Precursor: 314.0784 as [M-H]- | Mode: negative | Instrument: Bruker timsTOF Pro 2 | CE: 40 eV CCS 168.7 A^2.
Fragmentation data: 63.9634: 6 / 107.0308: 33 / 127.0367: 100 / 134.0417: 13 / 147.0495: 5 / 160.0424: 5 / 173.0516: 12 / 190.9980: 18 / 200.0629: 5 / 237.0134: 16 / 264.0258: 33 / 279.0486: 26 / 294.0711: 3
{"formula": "C13H15F2N3O2S", "name": "N-(3-ethyl-1-methyl-1H-pyrazol-4-yl)-2,4-difluoro-5-methylbenzene-1-sulfonamide", "smiles": "Cc1cc(S(=O)(=O)Nc2cn(C)nc2CC)c(F)cc1F"}
